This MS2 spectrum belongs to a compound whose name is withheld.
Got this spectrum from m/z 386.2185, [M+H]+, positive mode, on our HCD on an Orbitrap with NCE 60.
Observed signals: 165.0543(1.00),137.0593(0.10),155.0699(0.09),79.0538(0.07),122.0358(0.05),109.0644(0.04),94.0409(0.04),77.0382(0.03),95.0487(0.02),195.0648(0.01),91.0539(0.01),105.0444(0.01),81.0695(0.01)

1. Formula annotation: C20H27N5O3
2. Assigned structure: N1(C(=O)c2ccc(OC)c(OC)c2)CCN(c2nc(C)cc(NCC)n2)CC1
